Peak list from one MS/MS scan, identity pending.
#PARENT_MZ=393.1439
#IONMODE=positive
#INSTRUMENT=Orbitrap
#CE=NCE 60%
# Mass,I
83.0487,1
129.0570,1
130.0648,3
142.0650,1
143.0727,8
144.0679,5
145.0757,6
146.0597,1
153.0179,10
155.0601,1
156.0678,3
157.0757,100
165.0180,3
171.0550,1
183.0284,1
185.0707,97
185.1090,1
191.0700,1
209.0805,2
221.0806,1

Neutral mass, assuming [M+H]+: 393.1439 - 1.0073 = 392.1366 Da.
How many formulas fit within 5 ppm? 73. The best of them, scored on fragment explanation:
C20H22F2N2O2S -1.0 ppm, 100%
C16H21N6O4P +1.1 ppm, 100%
C22H20N2O5 -1.5 ppm, 100%
C15H17FN8O4 +2.4 ppm, 100%
Rather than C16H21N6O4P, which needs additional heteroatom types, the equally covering C22H20N2O5 is selected (-1.5 ppm, RDBE 14).
Subformula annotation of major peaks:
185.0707 C11H9N2O+, loss of C11H12O4
157.0757 C10H9N2+, loss of C12H12O5
153.0179 C7H5O4+, loss of C15H16N2O
145.0757 C9H9N2+, loss of C13H12O5
144.0679 C9H8N2+, loss of C13H13O5
Rough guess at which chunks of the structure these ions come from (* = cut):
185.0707 *CC(=O)Nc1cccc2ncccc12
145.0757 *Nc1cccc2ncccc12
144.0679 *Nc1cccc2ncccc12
The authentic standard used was 2-[(5-hydroxy-2,2-dimethyl-4-oxo-3,4-dihydro-2H-chromen-7-yl)oxy]-N-(5-quinolinyl)acetamide, C22H20N2O5, SMILES CC1(C)CC(=O)c2c(O)cc(OCC(=O)Nc3cccc4ncccc34)cc2O1.
